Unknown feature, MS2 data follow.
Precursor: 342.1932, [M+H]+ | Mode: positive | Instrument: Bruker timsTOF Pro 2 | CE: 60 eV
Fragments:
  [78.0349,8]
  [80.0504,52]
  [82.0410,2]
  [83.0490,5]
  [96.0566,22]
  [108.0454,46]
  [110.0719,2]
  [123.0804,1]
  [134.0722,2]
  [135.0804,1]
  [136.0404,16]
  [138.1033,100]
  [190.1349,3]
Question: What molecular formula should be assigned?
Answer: C18H23N5O2
Question: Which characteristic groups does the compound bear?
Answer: amide, pyridine, pyrrolidine
Question: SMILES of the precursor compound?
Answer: O=C(Cn1ccccc1=O)N1CCCC1c1nnc2n1CCCCC2
